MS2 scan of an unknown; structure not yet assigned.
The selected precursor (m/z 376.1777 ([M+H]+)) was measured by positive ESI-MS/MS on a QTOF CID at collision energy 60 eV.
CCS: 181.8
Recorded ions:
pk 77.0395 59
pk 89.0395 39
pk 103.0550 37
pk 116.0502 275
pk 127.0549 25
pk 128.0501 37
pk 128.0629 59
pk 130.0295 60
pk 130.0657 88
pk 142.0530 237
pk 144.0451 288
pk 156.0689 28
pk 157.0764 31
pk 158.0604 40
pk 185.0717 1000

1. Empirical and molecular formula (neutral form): C21H21N5O2
2. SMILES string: Cn1cc(C(=O)N2CCN(C(=O)c3ccccn3)CC2)c(-c2ccccc2)n1
3. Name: 1-(1-methyl-3-phenyl-1H-pyrazole-4-carbonyl)-4-(pyridine-2-carbonyl)piperazine
